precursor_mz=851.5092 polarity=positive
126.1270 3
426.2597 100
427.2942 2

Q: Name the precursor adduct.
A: [2M+H]+
Q: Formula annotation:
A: C20H30F3N7
Q: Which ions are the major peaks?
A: 126.1270 C8H16N+
Q: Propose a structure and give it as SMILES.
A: n1nc2c(C)c(C)c(N3CCN(C4CCN(C(C)C)CC4)CC3)nn2c1C(F)(F)F
Q: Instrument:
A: Bruker timsTOF Pro 2
Q: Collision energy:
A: 40 eV
Q: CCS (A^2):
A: 286.2
